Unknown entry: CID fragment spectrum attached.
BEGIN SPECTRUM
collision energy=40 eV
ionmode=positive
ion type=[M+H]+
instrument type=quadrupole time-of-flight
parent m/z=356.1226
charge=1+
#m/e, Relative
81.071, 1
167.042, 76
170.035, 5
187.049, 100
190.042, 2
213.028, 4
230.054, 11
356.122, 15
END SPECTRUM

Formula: C16H16F3N3O3
Smiles: O=C(NC1CCC(C(=O)O)CC1)c1c(C(F)(F)F)nc2ccccn12
